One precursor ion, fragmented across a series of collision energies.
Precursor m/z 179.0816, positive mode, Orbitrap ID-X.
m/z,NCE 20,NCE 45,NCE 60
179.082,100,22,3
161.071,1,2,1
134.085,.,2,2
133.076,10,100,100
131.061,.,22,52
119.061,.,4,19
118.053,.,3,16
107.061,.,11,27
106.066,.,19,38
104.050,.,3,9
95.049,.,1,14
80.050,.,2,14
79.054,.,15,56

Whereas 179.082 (C9H11N2O2+) is the most intense fragment under gentle conditions, 133.076 (C8H9N2+) prevails under harsh ones.
1. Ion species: [M+H]+
2. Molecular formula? C9H10N2O2
3. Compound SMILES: C1(C(=O)O)CCc2ncncc2C1
